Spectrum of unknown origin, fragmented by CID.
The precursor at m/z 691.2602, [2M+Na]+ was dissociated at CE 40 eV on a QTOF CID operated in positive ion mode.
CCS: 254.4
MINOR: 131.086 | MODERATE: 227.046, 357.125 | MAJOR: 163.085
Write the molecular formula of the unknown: C17H22N2O3S. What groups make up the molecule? sulfone; benzene ring. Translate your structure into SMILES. CC(C)Cc1nc(CS(=O)(=O)C2CCCc3ccccc32)no1.
